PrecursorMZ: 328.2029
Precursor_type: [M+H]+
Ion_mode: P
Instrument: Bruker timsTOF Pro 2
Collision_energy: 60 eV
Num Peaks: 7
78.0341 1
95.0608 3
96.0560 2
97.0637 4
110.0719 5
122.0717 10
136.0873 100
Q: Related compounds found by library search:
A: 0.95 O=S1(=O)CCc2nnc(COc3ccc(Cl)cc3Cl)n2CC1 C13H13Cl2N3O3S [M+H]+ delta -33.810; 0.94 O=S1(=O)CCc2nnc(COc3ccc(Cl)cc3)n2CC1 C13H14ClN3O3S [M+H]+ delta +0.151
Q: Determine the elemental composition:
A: C19H25N3O2
Q: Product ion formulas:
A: 136.0873 C7H10N3+, 122.0717 C6H8N3+, 110.0719 C5H8N3+
Q: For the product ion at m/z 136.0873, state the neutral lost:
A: C12H16O2
Q: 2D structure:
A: c1cc(OC2CCCCC2)ccc1OCc1nnc2n1CCCC2
Q: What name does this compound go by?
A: 3-{[4-(cyclohexyloxy)phenoxy]methyl}-5H,6H,7H,8H-[1,2,4]triazolo[4,3-a]pyridine
